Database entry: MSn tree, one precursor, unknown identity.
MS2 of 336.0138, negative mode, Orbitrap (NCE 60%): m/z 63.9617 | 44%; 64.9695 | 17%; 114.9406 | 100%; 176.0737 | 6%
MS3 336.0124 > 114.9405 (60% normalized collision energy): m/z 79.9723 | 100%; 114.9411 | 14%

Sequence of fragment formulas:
C12H15ClNO4S2- -(C8H15NO4S)-> C4ClS-
1. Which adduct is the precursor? [M-H]-
2. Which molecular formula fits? C12H16ClNO4S2
3. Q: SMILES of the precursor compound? C1C(C)CC(C)CN1S(=O)(=O)c1cc(C(=O)O)c(Cl)s1
